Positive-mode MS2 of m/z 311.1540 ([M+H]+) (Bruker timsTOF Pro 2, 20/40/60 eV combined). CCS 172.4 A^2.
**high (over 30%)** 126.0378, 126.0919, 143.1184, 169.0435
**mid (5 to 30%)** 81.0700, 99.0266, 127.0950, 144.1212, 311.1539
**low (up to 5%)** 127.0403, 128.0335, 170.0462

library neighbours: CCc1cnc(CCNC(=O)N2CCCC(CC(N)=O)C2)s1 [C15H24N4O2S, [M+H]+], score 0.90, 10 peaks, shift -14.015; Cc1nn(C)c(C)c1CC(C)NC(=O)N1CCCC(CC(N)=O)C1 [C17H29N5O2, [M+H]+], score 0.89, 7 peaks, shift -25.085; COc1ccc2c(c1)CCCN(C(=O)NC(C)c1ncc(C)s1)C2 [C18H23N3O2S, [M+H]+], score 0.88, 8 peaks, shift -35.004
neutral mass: 310.1463
candidate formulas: C22H18N2 (-0.9 ppm), C14H22N4O2S (+1.2 ppm), C9H17F3N8O (-3.3 ppm), C12H27N2O3PS (-4.1 ppm), C11H24Cl2N6 (+8.9 ppm); 30 CHNOPSFCl formulas within 10 ppm
formula: C14H22N4O2S
fragments: 143.1184 C7H15N2O+, 126.0919 C7H12NO+, 126.0378 C6H8NS+
smiles: CCc1cnc(CNC(=O)N2CCCC(CC(N)=O)C2)s1
